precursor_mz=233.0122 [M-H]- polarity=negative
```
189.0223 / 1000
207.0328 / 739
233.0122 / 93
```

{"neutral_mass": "234.0196", "formula": "C11H7ClN2O2", "precursor_ion": "C11H6ClN2O2-", "name": "2-(2-CHLOROPHENYL)PYRIMIDINE-5-CARBOXYLIC ACID", "smiles": "O=C(O)c1cnc(-c2ccccc2Cl)nc1", "instrument": "Orbitrap ID-X", "collision_energy": "NCE 20"}
